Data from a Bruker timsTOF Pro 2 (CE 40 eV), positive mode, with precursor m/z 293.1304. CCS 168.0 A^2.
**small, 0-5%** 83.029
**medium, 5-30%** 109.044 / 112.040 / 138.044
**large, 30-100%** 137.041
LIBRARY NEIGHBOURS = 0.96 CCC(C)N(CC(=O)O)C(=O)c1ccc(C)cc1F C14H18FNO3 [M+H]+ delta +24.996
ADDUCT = [M+H]+
CANDIDATE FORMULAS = C8H17FN8OS (+0.4 ppm), C15H17FN2O3 (+2.7 ppm), C11H21F4O2P (+5.5 ppm), C10H17F5N2O2 (+7.2 ppm); 31 CHNOPSFCl formulas within 10 ppm
FORMULA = C15H17FN2O3
FRAGMENTS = 137.041 C8H6FO+; 109.044 C7H6F+
DIAGNOSTIC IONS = 109.044 = fluorobenzyl
GROUPS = amide, imide, benzene ring, aryl fluoride
NAME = N-[3-(2,5-dioxopyrrolidin-1-yl)propyl]-4-fluoro-2-methylbenzamide
SMILES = Cc1cc(F)ccc1C(=O)NCCCN1C(=O)CCC1=O
